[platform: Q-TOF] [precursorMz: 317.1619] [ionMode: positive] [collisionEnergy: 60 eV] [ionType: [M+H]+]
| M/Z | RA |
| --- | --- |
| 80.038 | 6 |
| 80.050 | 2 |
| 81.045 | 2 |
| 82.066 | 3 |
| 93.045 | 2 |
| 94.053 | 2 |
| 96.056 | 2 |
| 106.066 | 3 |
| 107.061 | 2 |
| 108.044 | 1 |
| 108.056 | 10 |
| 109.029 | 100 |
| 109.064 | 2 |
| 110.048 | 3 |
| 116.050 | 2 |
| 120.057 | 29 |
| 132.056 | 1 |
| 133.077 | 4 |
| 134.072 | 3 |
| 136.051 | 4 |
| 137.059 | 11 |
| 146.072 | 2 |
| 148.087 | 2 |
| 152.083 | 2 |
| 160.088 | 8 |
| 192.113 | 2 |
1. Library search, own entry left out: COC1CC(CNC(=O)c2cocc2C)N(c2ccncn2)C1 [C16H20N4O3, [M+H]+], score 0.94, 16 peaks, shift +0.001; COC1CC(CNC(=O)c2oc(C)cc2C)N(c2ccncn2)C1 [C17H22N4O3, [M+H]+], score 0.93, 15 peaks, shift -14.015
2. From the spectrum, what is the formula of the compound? C16H20N4O3
3. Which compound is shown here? N-{[(2R,4R)-4-methoxy-1-(pyrimidin-4-yl)pyrrolidin-2-yl]methyl}-2-methylfuran-3-carboxamide
4. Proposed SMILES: COC1CC(CNC(=O)c2ccoc2C)N(c2ccncn2)C1
